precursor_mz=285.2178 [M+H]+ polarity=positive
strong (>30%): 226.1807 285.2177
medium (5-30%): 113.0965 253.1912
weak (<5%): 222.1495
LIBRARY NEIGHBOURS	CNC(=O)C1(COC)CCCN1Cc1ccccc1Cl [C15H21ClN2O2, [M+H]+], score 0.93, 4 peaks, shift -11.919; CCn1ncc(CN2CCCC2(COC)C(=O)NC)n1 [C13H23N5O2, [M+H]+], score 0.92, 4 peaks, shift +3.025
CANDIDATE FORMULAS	C15H28N2O3 (+1.9 ppm), C13H25FN6 (-6.9 ppm), C8H25FN8O2 (+7.3 ppm), C15H28F4 (-7.7 ppm)
FORMULA	C15H28N2O3
NEUTRAL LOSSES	CH4O (methanol) to 253.1912
SMILES	CNC(=O)C1(COC)CCCN1CCC1CCOCC1
INSTRUMENT	Bruker timsTOF Pro 2
COLLISION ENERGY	20 eV
CCS	171.6
